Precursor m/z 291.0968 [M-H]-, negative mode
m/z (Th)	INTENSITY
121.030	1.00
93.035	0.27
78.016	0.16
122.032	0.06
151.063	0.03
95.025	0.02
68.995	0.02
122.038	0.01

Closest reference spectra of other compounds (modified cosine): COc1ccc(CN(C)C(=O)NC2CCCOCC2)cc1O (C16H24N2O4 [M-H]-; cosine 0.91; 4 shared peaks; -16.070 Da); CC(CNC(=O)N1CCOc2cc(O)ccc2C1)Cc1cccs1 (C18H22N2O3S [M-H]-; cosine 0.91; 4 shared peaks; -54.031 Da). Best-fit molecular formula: C12H15F3N2O3. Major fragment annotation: 93.035 C6H5O-; 78.016 C2H2F2N-. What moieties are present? phenol; methoxy; urea; benzene ring; trifluoromethyl. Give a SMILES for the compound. COc1ccc(CN(C)C(=O)NCC(F)(F)F)cc1O. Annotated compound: 1-[(3-hydroxy-4-methoxyphenyl)methyl]-1-methyl-3-(2,2,2-trifluoroethyl)urea. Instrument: Bruker timsTOF Pro 2. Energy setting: 60 eV. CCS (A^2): 163.4.
